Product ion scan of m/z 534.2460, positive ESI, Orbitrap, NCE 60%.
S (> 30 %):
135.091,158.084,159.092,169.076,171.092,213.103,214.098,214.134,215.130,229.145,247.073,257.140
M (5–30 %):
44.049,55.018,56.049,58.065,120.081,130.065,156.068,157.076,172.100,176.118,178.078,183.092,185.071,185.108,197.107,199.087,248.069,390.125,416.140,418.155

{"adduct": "[M+H]+", "formula": "C30H30F3N5O", "smiles": "CNC(=O)CCc1cc(-c2ccc(-c3ccc(C(F)(F)F)cc3)cc2)nn1-c1ccc(N2CCNCC2)cc1", "name": "ILK-IN-2"}
